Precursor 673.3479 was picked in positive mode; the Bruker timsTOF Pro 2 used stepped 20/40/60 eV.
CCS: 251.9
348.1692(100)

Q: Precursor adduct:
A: [2M+Na]+
Q: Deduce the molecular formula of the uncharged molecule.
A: C19H23N3O2
